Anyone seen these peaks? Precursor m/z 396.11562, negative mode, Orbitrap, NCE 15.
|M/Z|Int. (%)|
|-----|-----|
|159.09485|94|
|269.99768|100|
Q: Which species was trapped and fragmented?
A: [M-H]-
Q: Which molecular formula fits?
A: C18H24ClN3O3S
Q: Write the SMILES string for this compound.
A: COc1ccc(Cl)cc1NC(=O)CC1SC(=NC(C)C)N(C(C)C)C1=O
